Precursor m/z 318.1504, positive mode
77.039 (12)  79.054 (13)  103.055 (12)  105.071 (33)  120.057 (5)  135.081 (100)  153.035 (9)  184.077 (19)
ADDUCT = [M+H]+
CANDIDATE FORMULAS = C9H22F2N5O3P (+0.9 ppm), C18H20FNO3 (+1.3 ppm), C12H22F3NO5 (-5.9 ppm), C16H17F2N5 (-6.6 ppm); 38 CHNOPSFCl formulas within 10 ppm
FORMULA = C18H20FNO3
DIAGNOSTIC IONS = 77.039 = phenyl
GROUPS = amide, methoxy, benzene ring, aryl fluoride
SMILES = COc1ccc(C(=O)N(C)C(C)c2ccccc2OC)cc1F
INSTRUMENT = Bruker timsTOF Pro 2
COLLISION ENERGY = 20/40/60 eV combined
CCS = 172.8
